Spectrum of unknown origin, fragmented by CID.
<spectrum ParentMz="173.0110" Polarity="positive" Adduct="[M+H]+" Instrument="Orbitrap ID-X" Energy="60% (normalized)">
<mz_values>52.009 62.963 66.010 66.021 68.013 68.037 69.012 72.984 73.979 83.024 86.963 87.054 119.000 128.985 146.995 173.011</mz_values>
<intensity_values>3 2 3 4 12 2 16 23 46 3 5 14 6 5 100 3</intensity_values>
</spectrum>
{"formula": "C6H5ClN2O2", "smiles": "Clc1cc2c(nn1)OCCO2"}
